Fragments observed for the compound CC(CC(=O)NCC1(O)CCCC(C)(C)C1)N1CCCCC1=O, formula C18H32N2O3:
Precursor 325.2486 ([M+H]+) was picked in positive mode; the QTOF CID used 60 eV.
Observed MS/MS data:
          m/e intensity (%)           Ion
       69.034            10        C4H5O+
       79.055             5         C6H7+
       81.070            22         C6H9+
       82.066             8        C5H8N+
       98.097            73       C6H12N+
      100.076           100      C5H10NO+
      123.117             8        C9H15+
      126.092            74      C7H12NO+
CCS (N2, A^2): 186.2
